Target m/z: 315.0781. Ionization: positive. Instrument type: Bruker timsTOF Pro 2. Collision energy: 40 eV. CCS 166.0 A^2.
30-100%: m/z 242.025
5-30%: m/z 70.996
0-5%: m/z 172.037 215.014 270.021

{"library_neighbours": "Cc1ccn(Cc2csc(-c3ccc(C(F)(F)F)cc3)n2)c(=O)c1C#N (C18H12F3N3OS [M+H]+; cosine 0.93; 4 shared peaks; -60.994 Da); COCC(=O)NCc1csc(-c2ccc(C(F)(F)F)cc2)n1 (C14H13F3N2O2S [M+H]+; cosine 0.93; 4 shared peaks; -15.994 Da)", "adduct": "[M+H]+", "formula": "C14H13F3N2OS", "fragments": "270.021 C12H7F3NOS+; 242.025 C11H7F3NS+", "name": "N,N-dimethyl-2-{2-[3-(trifluoromethyl)phenyl]-1,3-thiazol-4-yl}acetamide", "smiles": "CN(C)C(=O)Cc1csc(-c2cccc(C(F)(F)F)c2)n1"}
